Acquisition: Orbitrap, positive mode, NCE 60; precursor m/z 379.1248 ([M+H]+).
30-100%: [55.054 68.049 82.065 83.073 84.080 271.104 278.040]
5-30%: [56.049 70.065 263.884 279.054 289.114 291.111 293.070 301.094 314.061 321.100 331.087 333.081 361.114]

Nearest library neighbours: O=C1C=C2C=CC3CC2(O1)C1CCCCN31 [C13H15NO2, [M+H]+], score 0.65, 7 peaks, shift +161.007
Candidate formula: C17H16F6N2O
Fragment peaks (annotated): 278.040 C12H6F6N+, 271.104 C16H13F2N2+, 84.080 C5H10N+, 83.073 C5H9N+, 82.065 C5H8N+, 70.065 C4H8N+, 68.049 C4H6N+, 55.054 C4H7+
Can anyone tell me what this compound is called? mefloquine
Best-matching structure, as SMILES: OC(c1cc(C(F)(F)F)nc2c(C(F)(F)F)cccc12)C1CCCCN1
